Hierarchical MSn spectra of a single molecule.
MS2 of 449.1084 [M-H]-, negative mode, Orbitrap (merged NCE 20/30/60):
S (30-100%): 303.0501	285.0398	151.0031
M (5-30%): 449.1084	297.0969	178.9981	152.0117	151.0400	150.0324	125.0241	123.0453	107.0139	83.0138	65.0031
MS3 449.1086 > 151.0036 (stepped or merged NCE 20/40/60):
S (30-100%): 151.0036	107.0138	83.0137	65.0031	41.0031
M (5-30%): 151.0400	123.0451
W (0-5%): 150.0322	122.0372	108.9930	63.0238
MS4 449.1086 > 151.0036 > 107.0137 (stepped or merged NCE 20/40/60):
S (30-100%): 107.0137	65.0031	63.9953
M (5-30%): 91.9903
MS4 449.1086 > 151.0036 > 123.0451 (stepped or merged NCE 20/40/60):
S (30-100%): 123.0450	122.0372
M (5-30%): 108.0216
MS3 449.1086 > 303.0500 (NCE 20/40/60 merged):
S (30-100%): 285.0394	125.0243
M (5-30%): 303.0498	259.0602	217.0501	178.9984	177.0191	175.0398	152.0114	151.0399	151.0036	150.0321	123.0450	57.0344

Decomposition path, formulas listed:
C21H21O11- -(C14H18O7)-> C7H3O4- -(CO2)-> C6H3O2-
C21H21O11- -(C6H10O4)-> C15H11O7-
formula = C21H22O11
class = Flavonoids / Flavonoid glycosides
np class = Shikimates and Phenylpropanoids; Flavonoids; Dihydroflavonols
smiles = O1c2cc(O)cc(O)c2C(=O)C(OC2OC(C)C(O)C(O)C2O)C1c1ccc(O)c(O)c1
reported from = Smilax glabra, Vitis vinifera, Hypericum perforatum, Engelhardia roxburghiana and others
